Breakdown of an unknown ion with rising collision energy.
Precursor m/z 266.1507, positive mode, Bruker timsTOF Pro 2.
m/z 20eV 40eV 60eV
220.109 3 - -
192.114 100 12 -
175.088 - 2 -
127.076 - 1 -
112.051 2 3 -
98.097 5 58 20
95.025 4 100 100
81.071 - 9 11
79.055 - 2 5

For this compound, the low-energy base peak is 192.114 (C10H14N3O+) and the high-energy base peak is 95.025 (C4H3N2O+).
adduct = [M+H]+
formula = C13H19N3O3
name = ethyl 1-(1H-pyrazole-3-amido)cyclohexane-1-carboxylate
smiles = CCOC(=O)C1(NC(=O)c2cc[nH]n2)CCCCC1
